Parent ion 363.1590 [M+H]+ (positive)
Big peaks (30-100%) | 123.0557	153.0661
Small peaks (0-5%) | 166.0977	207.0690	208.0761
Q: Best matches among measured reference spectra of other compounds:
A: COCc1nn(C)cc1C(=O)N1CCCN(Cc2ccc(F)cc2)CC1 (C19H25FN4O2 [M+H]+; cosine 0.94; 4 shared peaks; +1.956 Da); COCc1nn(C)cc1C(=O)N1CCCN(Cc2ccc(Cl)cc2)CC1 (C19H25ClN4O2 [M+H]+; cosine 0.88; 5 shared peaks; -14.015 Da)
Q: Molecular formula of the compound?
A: C18H23ClN4O2
Q: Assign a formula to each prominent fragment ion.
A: 153.0661 C7H9N2O2+; 123.0557 C6H7N2O+
Q: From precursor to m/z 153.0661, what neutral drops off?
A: C11H15ClN2
Q: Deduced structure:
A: COCc1nn(C)cc1C(=O)N1CCCN(c2ccccc2Cl)CC1
Q: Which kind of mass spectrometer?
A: Bruker timsTOF Pro 2
Q: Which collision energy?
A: 40 eV
Q: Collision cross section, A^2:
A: 180.8
